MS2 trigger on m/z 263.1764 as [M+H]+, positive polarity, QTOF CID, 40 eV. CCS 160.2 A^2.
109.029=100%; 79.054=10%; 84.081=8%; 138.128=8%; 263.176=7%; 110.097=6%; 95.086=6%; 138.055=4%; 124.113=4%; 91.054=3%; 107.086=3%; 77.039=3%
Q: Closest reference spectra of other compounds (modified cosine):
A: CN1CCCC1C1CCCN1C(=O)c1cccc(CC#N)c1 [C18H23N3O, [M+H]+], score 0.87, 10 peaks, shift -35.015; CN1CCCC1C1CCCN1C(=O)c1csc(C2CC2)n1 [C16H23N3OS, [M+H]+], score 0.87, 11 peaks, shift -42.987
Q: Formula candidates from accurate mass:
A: C12H23FN2O3 (-0.6 ppm), C15H22N2O2 (+3.8 ppm), C10H23ClN6 (+7.1 ppm), C12H26N2O2S (-9.1 ppm), C8H19FN8O (+9.7 ppm); 8 CHNOPSFCl formulas within 10 ppm
Q: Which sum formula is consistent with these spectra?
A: C15H22N2O2
Q: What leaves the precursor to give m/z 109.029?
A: C9H18N2
Q: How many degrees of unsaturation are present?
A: 6
Q: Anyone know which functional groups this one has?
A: amide; tertiary amine; pyrrolidine; furan
Q: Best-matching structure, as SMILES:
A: C1CCC(C2CCCN2C(=O)c2occc2C)N1C
